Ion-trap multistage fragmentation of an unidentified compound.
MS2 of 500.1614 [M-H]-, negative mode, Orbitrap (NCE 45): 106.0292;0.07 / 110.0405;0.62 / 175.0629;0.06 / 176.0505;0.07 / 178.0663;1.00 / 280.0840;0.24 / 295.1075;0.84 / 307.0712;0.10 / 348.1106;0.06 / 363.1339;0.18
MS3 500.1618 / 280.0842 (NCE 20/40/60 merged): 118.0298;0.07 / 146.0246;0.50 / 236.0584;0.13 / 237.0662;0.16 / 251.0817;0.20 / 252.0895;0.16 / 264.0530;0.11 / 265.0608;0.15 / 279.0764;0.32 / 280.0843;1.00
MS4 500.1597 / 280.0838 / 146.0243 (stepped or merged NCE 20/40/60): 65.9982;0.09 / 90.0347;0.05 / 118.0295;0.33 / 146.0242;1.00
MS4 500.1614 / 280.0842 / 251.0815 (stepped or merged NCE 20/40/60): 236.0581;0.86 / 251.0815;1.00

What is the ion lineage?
C28H23FN3O5-, minus C12H11FNO2 gives C16H12N2O3-, minus CHO gives C15H11N2O2-
formula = C28H24FN3O5
class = Ethers
smiles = C(=O)(Nc1ccc(Oc2ccnc3cc(OC)c(OC)cc23)cc1)C1(C(=O)Nc2ccc(F)cc2)CC1
name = Cabozantinib
